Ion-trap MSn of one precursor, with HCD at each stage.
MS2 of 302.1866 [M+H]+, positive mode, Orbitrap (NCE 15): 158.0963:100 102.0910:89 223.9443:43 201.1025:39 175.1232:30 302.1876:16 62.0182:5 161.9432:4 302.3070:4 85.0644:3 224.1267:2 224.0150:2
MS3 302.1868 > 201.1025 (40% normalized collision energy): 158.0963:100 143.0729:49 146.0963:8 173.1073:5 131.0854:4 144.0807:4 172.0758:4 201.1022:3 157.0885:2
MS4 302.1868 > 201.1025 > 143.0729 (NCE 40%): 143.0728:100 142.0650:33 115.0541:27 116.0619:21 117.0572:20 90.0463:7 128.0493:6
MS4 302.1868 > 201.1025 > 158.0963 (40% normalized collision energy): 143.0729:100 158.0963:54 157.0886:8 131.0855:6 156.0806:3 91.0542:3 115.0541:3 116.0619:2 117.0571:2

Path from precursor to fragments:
C17H24N3O2+ -(C5H11NO)-> C12H13N2O+ -(C2H4NO)-> C10H9N+
C17H24N3O2+ -(C5H11NO)-> C12H13N2O+ -(CHNO)-> C11H12N+
FORMULA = C17H23N3O2
SMILES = Cc1cccc2[nH]cc(CCNC(=O)NC3CCOCC3)c12
